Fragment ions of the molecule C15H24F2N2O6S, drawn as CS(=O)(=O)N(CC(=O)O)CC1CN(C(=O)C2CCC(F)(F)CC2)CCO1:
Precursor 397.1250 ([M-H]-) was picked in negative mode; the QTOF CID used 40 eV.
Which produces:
63.964 (0.078) [O2S-] 78.987 (0.361) [CH3O2S-] 108.013 (0.075) [C2H6NO2S-] 163.058 (0.039) [C7H9F2O2-] 166.087 (0.026) [C9H12NO2-] 173.093 (0.159) [C7H13N2O3-] 186.094 (0.101) [C9H13FNO2-] 206.099 (0.039) [C9H14F2NO2-] 319.149 (1.000) [C14H21F2N2O4-] 339.119 (0.026) [C13H21F2N2O4S-]
